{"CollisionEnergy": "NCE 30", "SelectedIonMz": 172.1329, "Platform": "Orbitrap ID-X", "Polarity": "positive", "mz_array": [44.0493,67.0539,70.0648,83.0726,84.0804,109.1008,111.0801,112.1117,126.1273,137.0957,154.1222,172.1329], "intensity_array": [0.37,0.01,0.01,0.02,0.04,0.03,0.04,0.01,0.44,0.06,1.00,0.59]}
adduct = [M+H]+
formula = C9H17NO2
groups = carboxylic acid; secondary amine; piperidine
name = 2-methyl-2-(piperidin-3-yl)propanoic acid
smiles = CC(C)(C(=O)O)C1CCCNC1
